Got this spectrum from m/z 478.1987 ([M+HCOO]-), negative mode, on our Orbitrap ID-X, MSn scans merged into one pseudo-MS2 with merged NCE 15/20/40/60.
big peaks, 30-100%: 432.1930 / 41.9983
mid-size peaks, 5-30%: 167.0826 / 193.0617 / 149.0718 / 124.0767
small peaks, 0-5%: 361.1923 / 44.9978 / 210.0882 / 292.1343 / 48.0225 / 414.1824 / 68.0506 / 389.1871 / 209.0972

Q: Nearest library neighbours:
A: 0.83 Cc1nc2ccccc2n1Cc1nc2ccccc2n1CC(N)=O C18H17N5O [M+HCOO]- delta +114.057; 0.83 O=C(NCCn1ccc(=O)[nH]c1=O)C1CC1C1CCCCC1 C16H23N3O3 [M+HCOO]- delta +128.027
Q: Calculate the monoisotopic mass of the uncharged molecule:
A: 433.2002
Q: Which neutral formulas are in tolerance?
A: C25H27N3O4 (+0.8 ppm), C16H36ClN3O6S (-1.9 ppm), C19H36N3O2PS2 (+4.3 ppm); 65 CHNOPSFCl formulas within 5 ppm
Q: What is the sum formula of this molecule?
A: C25H27N3O4
Q: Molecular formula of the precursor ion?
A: C26H28N3O6-
Q: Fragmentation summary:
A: 432.1930 C25H26N3O4-, 361.1923 C23H25N2O2-, 210.0882 C9H12N3O3-, 193.0617 C9H9N2O3-, 167.0826 C8H11N2O2-, 149.0718 C8H9N2O-, 124.0767 C7H10NO-, 41.9983 CNO-
Q: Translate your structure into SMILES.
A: C1(=O)NC(=O)C2(CCC(C(=O)NCc3ccc(-c4ccc5c(c4)CC(C)O5)cc3)CC2)N1
